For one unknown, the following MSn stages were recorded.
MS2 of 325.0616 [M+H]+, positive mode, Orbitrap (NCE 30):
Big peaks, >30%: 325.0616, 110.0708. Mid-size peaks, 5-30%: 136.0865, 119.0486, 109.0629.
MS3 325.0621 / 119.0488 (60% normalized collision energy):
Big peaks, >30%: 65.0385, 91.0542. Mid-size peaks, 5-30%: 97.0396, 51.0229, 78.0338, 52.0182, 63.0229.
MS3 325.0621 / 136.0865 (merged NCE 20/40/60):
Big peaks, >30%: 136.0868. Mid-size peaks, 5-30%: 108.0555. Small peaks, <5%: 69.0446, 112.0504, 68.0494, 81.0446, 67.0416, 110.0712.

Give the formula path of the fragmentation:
C14H15Cl2N4O+, minus C7H5Cl2NO gives C7H10N3+
1. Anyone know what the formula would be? C14H14Cl2N4O
2. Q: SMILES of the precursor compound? CC(C(=O)Nc1cc(Cl)ccc1Cl)N1CCn2ccnc21
